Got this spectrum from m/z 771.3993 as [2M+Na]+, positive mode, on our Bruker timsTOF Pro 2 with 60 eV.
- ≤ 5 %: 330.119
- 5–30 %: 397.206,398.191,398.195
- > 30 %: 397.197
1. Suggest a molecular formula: C18H26N6O3
